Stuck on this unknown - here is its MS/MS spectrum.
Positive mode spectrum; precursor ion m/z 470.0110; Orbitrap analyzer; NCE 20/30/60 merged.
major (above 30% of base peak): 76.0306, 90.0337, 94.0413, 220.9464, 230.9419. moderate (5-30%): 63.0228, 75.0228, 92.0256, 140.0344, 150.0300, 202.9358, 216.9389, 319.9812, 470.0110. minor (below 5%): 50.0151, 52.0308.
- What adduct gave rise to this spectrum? [M]+
- Suggest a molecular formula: C19H13IN5O2+
- Detected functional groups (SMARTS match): nitro, benzene ring
- Inferred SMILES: c1cc(I)ccc1-n1nc(-c2ccccc2)n[n+]1-c1ccc([N+](=O)[O-])cc1
- Identify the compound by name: Iodonitrotetrazolium
